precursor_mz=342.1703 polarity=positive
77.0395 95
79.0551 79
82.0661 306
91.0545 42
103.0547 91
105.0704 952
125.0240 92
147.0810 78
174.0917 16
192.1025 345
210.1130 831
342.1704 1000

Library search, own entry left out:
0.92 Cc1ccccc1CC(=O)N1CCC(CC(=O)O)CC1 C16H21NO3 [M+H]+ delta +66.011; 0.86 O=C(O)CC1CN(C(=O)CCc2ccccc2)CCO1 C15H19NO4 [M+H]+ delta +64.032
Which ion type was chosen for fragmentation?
[M+H]+
Q: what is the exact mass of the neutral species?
341.1627
Give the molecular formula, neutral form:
C20H23NO4
Substructures:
carboxylic acid, amide, benzene ring, piperidine, furan
Structural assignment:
CC(C(=O)N1CCC(Cc2occc2C(=O)O)CC1)c1ccccc1
What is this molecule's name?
2-{[1-(2-phenylpropanoyl)piperidin-4-yl]methyl}furan-3-carboxylic acid
Instrument:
Bruker timsTOF Pro 2
CE:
20/40/60 eV combined
CCS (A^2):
182.3
